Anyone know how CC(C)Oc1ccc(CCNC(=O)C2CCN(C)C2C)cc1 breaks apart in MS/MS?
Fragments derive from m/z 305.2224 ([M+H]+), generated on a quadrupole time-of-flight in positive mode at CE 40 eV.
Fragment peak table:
121.065 100 C8H9O+
126.092 34 C7H12NO+
98.097 30 C6H12N+
163.113 10 C11H15O+
93.071 7 C7H9+
96.081 5 C6H10N+
83.073 5 C5H9N+
303.209 4
91.055 4 C7H7+
305.222 4 C18H29N2O2+
103.055 3 C8H7+
77.039 3 C6H5+
